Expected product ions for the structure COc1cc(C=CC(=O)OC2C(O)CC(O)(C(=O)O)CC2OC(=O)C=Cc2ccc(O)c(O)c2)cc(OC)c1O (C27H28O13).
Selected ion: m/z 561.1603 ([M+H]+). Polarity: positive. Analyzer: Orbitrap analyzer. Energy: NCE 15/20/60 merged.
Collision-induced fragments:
91.054 149 C7H7+
119.049 272 C8H7O+
135.044 23 C8H7O2+
147.044 221 C9H7O2+
163.039 39 C9H7O3+
175.039 199 C10H7O3+
179.071 29 C10H11O3+
207.065 999 C11H11O4+
